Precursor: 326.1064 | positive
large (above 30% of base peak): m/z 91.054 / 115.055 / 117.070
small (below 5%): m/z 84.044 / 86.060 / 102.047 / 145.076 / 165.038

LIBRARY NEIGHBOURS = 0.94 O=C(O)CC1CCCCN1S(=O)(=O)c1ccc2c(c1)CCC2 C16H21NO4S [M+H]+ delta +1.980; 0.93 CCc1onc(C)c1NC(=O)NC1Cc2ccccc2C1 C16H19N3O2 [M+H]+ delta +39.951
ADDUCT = [M+H]+
NEUTRAL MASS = 325.0984
CANDIDATE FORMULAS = C16H15N5OS (-1.9 ppm), C15H19NO5S (+2.2 ppm), C12H18ClF2N3O3 (-4.2 ppm); 57 CHNOPSFCl formulas within 10 ppm
FORMULA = C15H19NO5S
GROUPS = carboxylic acid; sulfonamide; benzene ring; morpholine
SMILES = O=C(O)CC1COCCN1S(=O)(=O)c1ccc2c(c1)CCC2
INSTRUMENT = Bruker timsTOF Pro 2
COLLISION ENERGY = 60 eV
